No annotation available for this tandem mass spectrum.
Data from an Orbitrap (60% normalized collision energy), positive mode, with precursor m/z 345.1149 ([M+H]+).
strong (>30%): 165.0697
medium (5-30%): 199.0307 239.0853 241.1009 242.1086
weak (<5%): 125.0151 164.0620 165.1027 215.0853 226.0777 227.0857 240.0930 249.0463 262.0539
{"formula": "C22H17ClN2", "class": "Triphenyl compounds", "smiles": "c1nccn1C(c1ccccc1)(c1ccccc1)c1ccccc1Cl", "name": "clotrimazole"}
